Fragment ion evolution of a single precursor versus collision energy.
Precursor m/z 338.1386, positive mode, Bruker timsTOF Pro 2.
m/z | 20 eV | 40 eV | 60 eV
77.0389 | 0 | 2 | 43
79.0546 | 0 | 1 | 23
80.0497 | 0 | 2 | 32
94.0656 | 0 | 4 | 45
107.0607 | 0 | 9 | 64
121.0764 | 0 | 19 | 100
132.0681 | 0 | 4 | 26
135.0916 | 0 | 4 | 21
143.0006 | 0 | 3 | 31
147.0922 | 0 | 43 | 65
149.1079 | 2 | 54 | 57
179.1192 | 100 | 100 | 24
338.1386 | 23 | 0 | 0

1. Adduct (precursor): [M+H]+
2. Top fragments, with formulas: 149.1079 C9H13N2+; 147.0922 C9H11N2+; 143.0006 C5H4ClN2O+; 135.0916 C8H11N2+; 132.0681 C8H8N2+; 121.0764 C7H9N2+; 107.0607 C6H7N2+; 80.0497 C5H6N+
3. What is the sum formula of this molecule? C15H20ClN5O2
4. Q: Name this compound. 4-chloro-N-[1-(2-methoxyethyl)-4,5,6,7-tetrahydro-1H-indazol-7-yl]-1-methyl-1H-pyrazole-5-carboxamide
5. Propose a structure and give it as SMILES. COCCn1ncc2c1C(NC(=O)c1c(Cl)cnn1C)CCC2
